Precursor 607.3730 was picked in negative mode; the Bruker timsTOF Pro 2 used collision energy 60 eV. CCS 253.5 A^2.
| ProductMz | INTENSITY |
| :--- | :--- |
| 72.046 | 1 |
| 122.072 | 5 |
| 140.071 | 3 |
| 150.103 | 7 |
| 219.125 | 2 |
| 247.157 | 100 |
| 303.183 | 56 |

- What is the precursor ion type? [2M-H]-
- Formula: C16H24N4O2
- rdbe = 7
- SMILES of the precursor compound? CCC(=O)N1CCC(C(=O)Nc2cc(C3CC3)n(CC)n2)C1
- Title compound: N-(5-cyclopropyl-1-ethyl-1H-pyrazol-3-yl)-1-propanoylpyrrolidine-3-carboxamide
